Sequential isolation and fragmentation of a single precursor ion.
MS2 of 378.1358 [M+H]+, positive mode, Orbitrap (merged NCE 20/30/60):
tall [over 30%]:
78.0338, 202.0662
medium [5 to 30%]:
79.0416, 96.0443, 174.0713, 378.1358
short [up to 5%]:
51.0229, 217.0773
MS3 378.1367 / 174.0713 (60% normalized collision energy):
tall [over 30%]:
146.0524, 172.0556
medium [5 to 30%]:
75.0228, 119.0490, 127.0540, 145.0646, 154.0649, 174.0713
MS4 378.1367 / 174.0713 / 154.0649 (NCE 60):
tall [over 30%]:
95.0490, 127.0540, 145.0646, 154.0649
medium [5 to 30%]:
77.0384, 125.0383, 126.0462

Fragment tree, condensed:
C20H17FN5O2+, minus C9H8N4O2 gives C11H9FN+, minus FH gives C11H8N+
Question: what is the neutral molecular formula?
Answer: C20H16FN5O2
Question: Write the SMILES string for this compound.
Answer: O=C(Cn1nnc2ccccc21)NCc1ccc(Oc2cccnc2)c(F)c1
Question: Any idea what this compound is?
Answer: 2-(1H-1,2,3-benzotriazol-1-yl)-N-{[3-fluoro-4-(pyridin-3-yloxy)phenyl]methyl}acetamide
